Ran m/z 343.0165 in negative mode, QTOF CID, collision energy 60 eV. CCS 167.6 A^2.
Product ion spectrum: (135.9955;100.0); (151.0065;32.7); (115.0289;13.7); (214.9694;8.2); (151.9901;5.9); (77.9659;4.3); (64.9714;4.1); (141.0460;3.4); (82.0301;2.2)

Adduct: [M-H]-
Formula: C13H13ClN2O5S
Smiles: S(=O)(=O)(c1cc(Cl)ccc1C#N)N1CCC(OC)(C(=O)O)C1
